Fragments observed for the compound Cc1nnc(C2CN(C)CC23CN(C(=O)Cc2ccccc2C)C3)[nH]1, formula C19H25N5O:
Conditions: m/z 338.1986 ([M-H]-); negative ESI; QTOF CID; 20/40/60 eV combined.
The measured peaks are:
> 30 %: [105.0712 [C8H9-],206.1415 [C10H16N5-],338.1995 [C19H24N5O-]]
5–30 %: [177.1141 [C9H13N4-]]
≤ 5 %: [136.0877 [C7H10N3-],163.0975 [C8H11N4-]]
